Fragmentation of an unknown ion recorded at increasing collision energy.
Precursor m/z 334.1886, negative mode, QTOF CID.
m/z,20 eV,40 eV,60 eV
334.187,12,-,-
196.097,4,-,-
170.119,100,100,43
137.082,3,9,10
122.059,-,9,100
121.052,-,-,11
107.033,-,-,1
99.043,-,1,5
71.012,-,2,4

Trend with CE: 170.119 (C9H16NO2-) dominant early, 122.059 (C7H8NO-) dominant late.
{"adduct": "[M-H]-", "fragments": "170.119 C9H16NO2-; 122.059 C7H8NO-; 121.052 C5H5N4-", "formula": "C16H25N5O3", "smiles": "CC(NC(=O)Nc1cnc(N(C)C)nc1)C1CC(C(=O)O)C1(C)C"}
